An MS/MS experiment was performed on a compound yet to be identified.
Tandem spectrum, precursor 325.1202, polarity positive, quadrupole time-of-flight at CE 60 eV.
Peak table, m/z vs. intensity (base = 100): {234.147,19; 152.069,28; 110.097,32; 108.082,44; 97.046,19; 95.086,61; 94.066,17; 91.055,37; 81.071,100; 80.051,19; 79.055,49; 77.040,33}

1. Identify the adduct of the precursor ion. [M+H]+
2. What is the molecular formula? C13H19F3N2O2S
3. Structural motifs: nitrile, sulfonamide, trifluoromethyl
4. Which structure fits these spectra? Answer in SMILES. C(F)(F)(F)CC1(C)CN(S(=O)(=O)CC2(C#N)CCCC2)C1
